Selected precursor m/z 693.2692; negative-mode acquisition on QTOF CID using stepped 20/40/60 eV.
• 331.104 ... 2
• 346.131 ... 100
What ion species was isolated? [2M-H]-. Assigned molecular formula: C19H17N5O2.
